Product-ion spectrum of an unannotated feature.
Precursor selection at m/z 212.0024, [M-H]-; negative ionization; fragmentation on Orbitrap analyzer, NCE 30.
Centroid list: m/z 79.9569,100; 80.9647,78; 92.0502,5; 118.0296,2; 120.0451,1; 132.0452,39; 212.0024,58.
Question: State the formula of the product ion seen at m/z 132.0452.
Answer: C8H6NO-
Question: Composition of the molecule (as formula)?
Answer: C8H7NO4S
Question: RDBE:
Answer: 6
Question: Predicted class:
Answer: Organic acids and derivatives > Organic sulfuric acids and derivatives
Question: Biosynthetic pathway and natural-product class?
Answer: Alkaloids; Tryptophan alkaloids
Question: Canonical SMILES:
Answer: O=S(=O)(O)Oc1c[nH]c2ccccc12
Question: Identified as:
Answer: Indoxyl sulfate
Question: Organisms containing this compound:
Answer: Persicaria tinctoria, Isatis tinctoria and 2 more
